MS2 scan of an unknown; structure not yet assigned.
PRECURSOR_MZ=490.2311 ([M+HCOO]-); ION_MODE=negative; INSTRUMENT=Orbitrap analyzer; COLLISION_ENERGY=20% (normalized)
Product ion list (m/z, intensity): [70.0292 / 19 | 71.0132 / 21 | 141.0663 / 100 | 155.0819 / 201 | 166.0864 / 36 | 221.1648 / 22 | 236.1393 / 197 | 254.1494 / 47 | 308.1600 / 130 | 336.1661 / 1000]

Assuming [M+HCOO]-, subtracting the adduct gives 490.2311 - 44.9982 = 445.2329 Da for the neutral.
Of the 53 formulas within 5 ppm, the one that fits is C22H31N5O5 (+0.8 ppm, RDBE 10).
Here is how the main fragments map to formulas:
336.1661 C15H22N5O4-, loss of C8H10O3
236.1393 C12H18N3O2-, loss of C11H14N2O5
155.0819 C7H11N2O2-, loss of C16H21N3O5
141.0663 C6H9N2O2-, loss of C17H23N3O5
Record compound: Z-Lvg-chn2 [C22H31N5O5] CC(C)CC(NC(=O)OCc1ccccc1)C(=O)NC(C(=O)NCC(=O)C=[N+]=[N-])C(C)C
